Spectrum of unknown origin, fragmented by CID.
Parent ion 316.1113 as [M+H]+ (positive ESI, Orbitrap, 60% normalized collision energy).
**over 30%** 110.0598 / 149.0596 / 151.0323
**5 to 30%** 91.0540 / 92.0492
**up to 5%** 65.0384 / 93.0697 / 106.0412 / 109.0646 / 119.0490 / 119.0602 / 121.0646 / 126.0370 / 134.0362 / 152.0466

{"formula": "C16H17N3O2S", "groups": "amide, methoxy, aniline nitrogen, benzene ring, pyridine", "smiles": "c1ccc(NC(=S)NC(=O)c2cccc(C)c2OC)nc1C"}
